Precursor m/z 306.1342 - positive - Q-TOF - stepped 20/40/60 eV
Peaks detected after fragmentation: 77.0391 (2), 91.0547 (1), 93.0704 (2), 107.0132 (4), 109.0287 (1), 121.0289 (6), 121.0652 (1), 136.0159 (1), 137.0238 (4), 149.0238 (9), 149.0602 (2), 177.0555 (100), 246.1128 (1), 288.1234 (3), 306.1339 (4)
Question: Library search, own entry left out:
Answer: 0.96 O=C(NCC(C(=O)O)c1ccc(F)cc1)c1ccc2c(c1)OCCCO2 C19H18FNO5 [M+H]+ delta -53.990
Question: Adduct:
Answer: [M+H]+
Question: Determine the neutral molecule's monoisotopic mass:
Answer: 305.1263
Question: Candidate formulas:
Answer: C16H19NO5 (+2.0 ppm), C14H24FNOS2 (-4.6 ppm), C10H20N5O4P (+5.4 ppm), C16H20ClN3O (-8.4 ppm), C14H18F3NO3 (+10.0 ppm); 30 CHNOPSFCl formulas within 10 ppm
Question: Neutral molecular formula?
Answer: C16H19NO5
Question: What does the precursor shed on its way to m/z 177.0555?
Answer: C6H11NO2
Question: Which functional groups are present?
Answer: carboxylic acid, amide, benzene ring, pyrrolidine
Question: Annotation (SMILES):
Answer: C(C(=O)O)C1CCCN1C(=O)c1ccc2c(c1)OCCCO2
Question: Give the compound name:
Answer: 2-[1-(3,4-dihydro-2H-1,5-benzodioxepine-7-carbonyl)pyrrolidin-2-yl]acetic acid
